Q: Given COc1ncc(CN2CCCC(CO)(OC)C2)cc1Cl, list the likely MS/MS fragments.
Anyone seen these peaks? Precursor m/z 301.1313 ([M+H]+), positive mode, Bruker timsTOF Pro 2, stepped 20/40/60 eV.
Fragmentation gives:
156.0216 | 999 <C7H7ClNO+>;
301.1324 | 337 <C14H22ClN2O3+>;
86.9999 | 298;
269.1057 | 220 <C13H18ClN2O2+>;
114.9948 | 60;
128.0265 | 56 <C6H7ClN+>
